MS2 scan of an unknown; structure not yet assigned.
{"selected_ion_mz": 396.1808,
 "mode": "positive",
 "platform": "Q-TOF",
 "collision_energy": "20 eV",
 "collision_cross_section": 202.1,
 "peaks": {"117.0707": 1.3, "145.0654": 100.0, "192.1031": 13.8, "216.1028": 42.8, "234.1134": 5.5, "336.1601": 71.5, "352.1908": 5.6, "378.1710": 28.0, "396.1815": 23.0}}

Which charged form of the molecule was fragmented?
[M+H]+
MolecularFormula:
C23H25NO5
What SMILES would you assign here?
COc1cc2c(cc1OC)C(CC(=O)O)N(C(=O)c1ccc3c(c1)CCC3)CC2
